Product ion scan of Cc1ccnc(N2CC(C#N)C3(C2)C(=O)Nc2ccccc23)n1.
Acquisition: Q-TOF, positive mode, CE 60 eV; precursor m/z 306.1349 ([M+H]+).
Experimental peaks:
77.0394, 80; 80.0504, 73;
93.0452, 324; 103.0546, 226;
110.0717, 52; 115.0547, 305;
117.0575, 80; 122.0719, 264;
127.0549, 52; 128.0508, 150;
130.0656, 999; 134.0719, 81;
140.0503, 160; 142.0657, 88;
152.0501, 47; 157.0764, 83;
158.0607, 89; 169.0765, 51;
170.0607, 42
